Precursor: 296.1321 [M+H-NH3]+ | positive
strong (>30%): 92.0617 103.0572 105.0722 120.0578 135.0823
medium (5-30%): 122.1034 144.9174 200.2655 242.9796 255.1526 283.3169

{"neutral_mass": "312.1508", "candidate_formulas": "C15H24N2O3S (+2.0 ppm), C13H29O4PS (-3.3 ppm), C14H27Cl2FN2 (-6.9 ppm), C15H21FN2O4 (+9.1 ppm), C10H22F2N6OS (-9.7 ppm); 35 CHNOPSFCl formulas within 10 ppm", "formula": "C15H24N2O3S", "fragments": "120.0578 C8H8O+, 92.0617 C7H8+", "smiles": "COc1cc(C)c(S(=O)(=O)N2CCC(CN)CC2)cc1C", "name": "1-[1-(4-methoxy-2,5-dimethylbenzenesulfonyl)piperidin-4-yl]methanamine", "instrument": "Bruker timsTOF Pro 2", "collision_energy": "60 eV", "ccs": "163.4"}
